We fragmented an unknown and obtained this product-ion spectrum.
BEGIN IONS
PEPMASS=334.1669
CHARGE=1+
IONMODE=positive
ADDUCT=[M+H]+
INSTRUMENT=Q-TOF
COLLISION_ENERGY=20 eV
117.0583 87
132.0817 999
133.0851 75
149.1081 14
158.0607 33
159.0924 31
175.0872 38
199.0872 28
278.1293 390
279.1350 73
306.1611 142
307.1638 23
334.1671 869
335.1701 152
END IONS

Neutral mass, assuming [M+H]+: 334.1669 - 1.0073 = 333.1596 Da.
Of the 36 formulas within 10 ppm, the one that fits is C19H19N5O (+2.0 ppm, RDBE 13).
The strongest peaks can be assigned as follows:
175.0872 C10H11N2O+, loss of C9H9N3
159.0924 C10H11N2+, loss of C9H9N3O
158.0607 C10H8NO+, loss of C9H12N4
132.0817 C9H10N+, loss of C10H10N4O
117.0583 C8H7N+, loss of C11H13N4O
Substructures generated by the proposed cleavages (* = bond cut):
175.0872 *C(=O)NCC1(c2ccccn2)CC1
132.0817 *CC1(c2ccccn2)CC1
117.0583 *C1(c2ccccn2)CC1
Identified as Cc1cccc(-n2cc(C(=O)NCC3(c4ccccn4)CC3)nn2)c1 (molecular formula C19H19N5O).
